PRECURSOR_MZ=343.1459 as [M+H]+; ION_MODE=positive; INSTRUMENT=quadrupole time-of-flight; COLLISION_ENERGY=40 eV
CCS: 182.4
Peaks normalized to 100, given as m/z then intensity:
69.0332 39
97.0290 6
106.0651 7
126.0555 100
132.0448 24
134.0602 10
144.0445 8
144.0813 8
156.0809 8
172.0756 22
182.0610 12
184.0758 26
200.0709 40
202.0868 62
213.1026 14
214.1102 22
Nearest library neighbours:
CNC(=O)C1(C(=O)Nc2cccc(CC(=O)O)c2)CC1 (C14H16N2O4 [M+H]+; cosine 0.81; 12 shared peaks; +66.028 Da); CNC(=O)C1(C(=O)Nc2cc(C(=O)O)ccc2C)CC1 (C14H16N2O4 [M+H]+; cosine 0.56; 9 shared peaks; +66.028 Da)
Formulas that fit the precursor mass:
C19H19FN2O3 (+1.9 ppm), C13H20FN6O2P (+4.9 ppm), C12H24FN2O6P (+8.8 ppm), C15H15FN8O (+9.8 ppm); 67 CHNOPSFCl formulas within 10 ppm
Anyone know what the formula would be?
C19H19FN2O3
What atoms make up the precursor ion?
C19H20FN2O3+
Annotate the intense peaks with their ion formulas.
214.1102 C13H14N2O+, 202.0868 C12H12NO2+, 200.0709 C12H10NO2+, 184.0758 C12H10NO+, 172.0756 C11H10NO+, 132.0448 C8H6NO+, 126.0555 C6H8NO2+, 69.0332 C4H5O+
Precursor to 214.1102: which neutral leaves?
C6H6FO2
Proposed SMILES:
c1(COc2cccc(F)c2)cccc(NC(=O)C2(C(=O)NC)CC2)c1
